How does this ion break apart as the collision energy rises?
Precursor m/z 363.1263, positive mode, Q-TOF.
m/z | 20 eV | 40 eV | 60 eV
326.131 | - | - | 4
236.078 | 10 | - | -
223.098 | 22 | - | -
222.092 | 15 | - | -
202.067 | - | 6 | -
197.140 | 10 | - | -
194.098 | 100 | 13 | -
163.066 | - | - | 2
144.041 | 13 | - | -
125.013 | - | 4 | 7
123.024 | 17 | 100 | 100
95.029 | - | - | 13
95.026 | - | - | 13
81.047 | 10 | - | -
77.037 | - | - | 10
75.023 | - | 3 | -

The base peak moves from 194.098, C11H13FNO+, at the lowest energy to 123.024, C7H4FO+, at the highest.
{"adduct": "[M+H]+", "fragments": "223.098 C12H16ClN2+, 222.092 C12H13FNO2+, 194.098 C11H13FNO+, 123.024 C7H4FO+, 95.029 C6H4F+", "formula": "C19H20ClFN2O2", "smiles": "Clc1cccc(CNC(=O)C(NC(=O)c2ccccc2F)C(C)C)c1"}
